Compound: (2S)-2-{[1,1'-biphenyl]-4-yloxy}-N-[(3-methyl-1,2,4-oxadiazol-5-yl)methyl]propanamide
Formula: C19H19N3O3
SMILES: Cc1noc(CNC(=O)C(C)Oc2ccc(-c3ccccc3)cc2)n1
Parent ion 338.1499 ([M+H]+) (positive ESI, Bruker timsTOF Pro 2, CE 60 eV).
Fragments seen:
91.055,3.4  127.055,5.7  141.070,10.9  151.055,15.8  152.062,100.0
154.077,14.8  169.065,2.9  170.073,13.8  178.078,10.1  179.085,5.4
181.066,4.8  182.072,2.9
